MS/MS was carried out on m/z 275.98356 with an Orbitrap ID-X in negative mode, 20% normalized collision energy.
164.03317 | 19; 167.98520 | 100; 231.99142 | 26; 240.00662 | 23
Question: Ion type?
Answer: [M+Cl]-
Question: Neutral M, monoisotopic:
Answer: 241.0142
Question: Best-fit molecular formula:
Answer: C10H8ClNO4
Question: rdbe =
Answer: 7
Question: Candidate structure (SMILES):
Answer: O=C(O)CCn1c(=O)oc2cc(Cl)ccc21
